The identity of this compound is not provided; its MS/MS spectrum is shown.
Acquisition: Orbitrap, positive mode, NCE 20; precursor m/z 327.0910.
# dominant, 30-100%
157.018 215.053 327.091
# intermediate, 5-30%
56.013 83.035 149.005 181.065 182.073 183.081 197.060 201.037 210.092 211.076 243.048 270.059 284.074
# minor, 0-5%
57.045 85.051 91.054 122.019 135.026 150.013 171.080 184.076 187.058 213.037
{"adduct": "[M+H]+", "formula": "C16H14N4O2S", "groups": "ketone; thioether; benzene ring", "smiles": "C(=O)(CSc1nnnn1C)c1ccc(Oc2ccccc2)cc1"}
